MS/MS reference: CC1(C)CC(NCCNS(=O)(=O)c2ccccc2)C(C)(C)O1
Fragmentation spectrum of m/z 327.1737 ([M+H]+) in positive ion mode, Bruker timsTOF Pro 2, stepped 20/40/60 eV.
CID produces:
- big peaks (above 30% of base peak): 77.0388; 253.1010; 271.1117
- mid-size peaks (5-30%): 84.0810; 111.0923; 112.1001; 141.0014; 184.0433; 269.1318; 273.1087; 327.1740
- small peaks (below 5%): 70.0654; 82.0653; 114.0919; 170.0275; 255.0987
CCS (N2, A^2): 177.7
